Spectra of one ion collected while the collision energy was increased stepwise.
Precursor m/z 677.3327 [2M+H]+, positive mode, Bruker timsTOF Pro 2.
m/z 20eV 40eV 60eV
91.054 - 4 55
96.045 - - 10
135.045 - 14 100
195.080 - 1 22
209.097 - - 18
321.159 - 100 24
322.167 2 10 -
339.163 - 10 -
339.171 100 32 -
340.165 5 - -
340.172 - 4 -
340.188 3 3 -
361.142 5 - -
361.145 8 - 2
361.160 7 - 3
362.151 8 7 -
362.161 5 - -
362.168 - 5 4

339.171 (C20H23N2O3+) dominates at low energy and 135.045 (C8H7O2+) at high energy.
- Molecular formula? C20H22N2O3
- What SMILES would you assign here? O=C(NCC1CC(=O)N(Cc2ccccc2)C1)c1cccc(CO)c1
